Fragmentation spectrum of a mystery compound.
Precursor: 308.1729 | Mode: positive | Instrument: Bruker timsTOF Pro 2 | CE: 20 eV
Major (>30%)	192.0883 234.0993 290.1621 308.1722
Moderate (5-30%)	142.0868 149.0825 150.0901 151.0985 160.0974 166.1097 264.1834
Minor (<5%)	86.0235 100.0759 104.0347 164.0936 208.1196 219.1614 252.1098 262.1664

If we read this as [M+H]+, the neutral should be 308.1729 - 1.0073 = 307.1656 Da.
Within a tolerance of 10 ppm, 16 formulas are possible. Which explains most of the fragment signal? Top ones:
C14H21N5O3 +3.9 ppm, 100%
C12H23F2N5S +4.6 ppm, 35%
C14H21F4N3 -5.0 ppm, 36%
C14H29NO2S2 +5.4 ppm, 76%
C9H22ClN9O +6.6 ppm, 32%
m/z 166.1097 -> C7H12N5+ (from C14H21N5O3); no match within C14H29NO2S2.
Looks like C14H21N5O3 is the answer: fragments fit, +3.9 ppm, RDBE 7.
Key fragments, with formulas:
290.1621 C14H20N5O2+, loss of water (H2O)
234.0993 C10H12N5O2+, loss of C4H10O
192.0883 C8H10N5O+, loss of C6H12O2
151.0985 C7H11N4+, loss of C7H11NO3
149.0825 C7H9N4+, loss of C7H13NO3
Explained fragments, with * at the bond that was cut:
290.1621 *C(=O)C(C(=O)Nc1n[nH]c2c1c(CC)nn2C)C(C)(C)C
234.0993 *C(=O)C(*)C(=O)Nc1n[nH]c2c1c(CC)nn2C
192.0883 *C(=O)Nc1n[nH]c2c1c(CC)nn2C
151.0985 *c1n[nH]c2c1c(CC)nn2C
Everything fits 2-({4-ethyl-6-methyl-1H,6H-[1,2]diazolo[3,4-c]pyrazol-3-yl}carbamoyl)-3,3-dimethylbutanoic acid, C14H21N5O3, SMILES n1[nH]c2c(c(CC)nn2C)c1NC(=O)C(C(=O)O)C(C)(C)C.
